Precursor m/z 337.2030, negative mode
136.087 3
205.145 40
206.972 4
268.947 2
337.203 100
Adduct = [M-H]-
Formula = C20H26N4O
Fragments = 205.145 C11H17N4-, 136.087 C7H10N3-
Groups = amide; benzene ring; pyrrolidine; pyrimidine
Smiles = CC(C)c1nccc(NC2CCN(C(=O)CCc3ccccc3)C2)n1
Instrument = Orbitrap ID-X
Collision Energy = NCE 20%
